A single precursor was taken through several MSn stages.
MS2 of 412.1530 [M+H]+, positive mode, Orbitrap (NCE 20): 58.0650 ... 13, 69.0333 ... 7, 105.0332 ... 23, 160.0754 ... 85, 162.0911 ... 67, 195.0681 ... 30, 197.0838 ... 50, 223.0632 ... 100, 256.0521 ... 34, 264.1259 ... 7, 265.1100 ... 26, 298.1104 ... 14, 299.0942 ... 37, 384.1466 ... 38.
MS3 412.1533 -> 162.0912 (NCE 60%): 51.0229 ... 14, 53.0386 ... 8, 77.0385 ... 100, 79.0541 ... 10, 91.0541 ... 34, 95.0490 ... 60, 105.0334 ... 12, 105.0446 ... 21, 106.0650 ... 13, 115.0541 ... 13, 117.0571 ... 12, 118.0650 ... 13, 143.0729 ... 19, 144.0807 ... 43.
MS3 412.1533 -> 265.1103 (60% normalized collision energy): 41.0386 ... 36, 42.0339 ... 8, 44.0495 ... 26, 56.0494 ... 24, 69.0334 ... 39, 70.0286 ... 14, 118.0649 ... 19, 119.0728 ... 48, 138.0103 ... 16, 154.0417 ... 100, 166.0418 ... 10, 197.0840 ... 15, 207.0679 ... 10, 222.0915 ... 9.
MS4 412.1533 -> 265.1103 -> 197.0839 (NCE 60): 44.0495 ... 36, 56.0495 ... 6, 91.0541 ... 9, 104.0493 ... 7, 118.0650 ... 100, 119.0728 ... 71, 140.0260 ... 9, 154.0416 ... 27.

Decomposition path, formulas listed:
C21H23ClN5O2+ -(C7H5N3O)-> C14H18ClN2O+ -(C4H4O)-> C10H14ClN2+
1. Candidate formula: C21H22ClN5O2
2. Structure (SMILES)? CCC(C(=O)N1CCN(c2cccc(Cl)c2)CC1)n1nnc2ccccc2c1=O
